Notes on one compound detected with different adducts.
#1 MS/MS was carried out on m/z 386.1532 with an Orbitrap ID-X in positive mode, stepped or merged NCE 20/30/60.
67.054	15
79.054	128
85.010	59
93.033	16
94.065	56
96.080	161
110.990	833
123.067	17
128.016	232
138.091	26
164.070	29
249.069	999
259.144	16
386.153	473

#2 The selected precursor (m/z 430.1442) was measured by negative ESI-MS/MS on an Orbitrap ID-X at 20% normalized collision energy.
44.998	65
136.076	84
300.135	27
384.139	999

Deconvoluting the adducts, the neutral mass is 385.1459 from 386.1532 as [M+H]+, 385.1460 from 430.1442 as [M+HCOO]-.
Question: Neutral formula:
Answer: C20H23N3O3S
Question: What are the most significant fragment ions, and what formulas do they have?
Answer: from the [M+H]+ precursor, 249.069 C12H13N2O2S+; 128.016 C5H6NOS+; 110.990 C5H3OS+; 96.080 C6H10N+; 79.054 C6H7+
Question: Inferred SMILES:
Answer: COc1ccc(C)cc1NC(=O)N1CC2CC(NC(=O)c3cccs3)C1C2
